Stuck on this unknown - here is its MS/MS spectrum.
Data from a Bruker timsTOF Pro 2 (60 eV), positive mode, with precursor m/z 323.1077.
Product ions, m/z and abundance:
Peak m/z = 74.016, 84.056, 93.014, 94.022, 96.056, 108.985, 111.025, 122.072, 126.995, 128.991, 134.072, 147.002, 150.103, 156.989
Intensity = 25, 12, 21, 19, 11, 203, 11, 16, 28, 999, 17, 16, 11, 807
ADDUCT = [M+H]+
FORMULA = C15H16ClFN4O
SMILES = Cc1nc(C2CCCCN2C(=O)c2cccc(F)c2Cl)n[nH]1
